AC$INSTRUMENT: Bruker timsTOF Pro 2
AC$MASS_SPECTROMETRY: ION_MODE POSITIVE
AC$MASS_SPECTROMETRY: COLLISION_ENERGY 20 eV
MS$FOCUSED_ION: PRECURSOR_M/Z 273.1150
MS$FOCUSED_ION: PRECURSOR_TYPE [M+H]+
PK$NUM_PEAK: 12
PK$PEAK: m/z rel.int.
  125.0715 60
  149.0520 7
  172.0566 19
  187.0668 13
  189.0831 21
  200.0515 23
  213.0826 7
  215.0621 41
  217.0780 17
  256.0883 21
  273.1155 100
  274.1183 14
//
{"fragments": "256.0883 C14H11FN3O+; 215.0621 C12H8FN2O+; 189.0831 C11H10FN2+; 172.0566 C11H7FN+; 125.0715 C6H9N2O+", "formula": "C14H13FN4O", "name": "2-fluoro-6-[3-(3-methyl-1,2,4-oxadiazol-5-yl)pyrrolidin-1-yl]benzonitrile", "smiles": "c1ccc(F)c(C#N)c1N1CCC(c2nc(C)no2)C1"}
